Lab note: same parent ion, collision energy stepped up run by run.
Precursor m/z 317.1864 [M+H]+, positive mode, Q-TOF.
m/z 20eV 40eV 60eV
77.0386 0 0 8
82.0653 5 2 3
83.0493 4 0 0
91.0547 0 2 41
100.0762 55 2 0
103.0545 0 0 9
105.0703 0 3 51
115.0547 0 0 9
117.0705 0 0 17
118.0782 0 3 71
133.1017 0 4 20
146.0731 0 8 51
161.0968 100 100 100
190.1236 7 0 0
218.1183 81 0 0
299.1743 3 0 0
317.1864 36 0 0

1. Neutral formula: C18H24N2O3
2. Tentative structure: CC(C)(C)c1ccc(C(=O)NCC(=O)N2CCC23COC3)cc1
